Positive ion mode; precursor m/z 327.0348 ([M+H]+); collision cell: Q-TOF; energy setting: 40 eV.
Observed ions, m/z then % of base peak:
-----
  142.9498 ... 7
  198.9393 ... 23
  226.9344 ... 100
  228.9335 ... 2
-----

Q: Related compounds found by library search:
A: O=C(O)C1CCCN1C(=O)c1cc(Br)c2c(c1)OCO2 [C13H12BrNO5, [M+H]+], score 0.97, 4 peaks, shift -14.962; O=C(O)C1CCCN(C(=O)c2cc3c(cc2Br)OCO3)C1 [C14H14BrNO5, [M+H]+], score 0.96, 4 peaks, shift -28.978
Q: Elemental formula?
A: C13H15BrN2O3
Q: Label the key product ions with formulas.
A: 226.9344 C8H4BrO3+, 198.9393 C7H4BrO2+, 142.9498 C5H4Br+
Q: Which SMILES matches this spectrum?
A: C1(CN)CCN(C(=O)c2cc(Br)c3c(c2)OCO3)C1
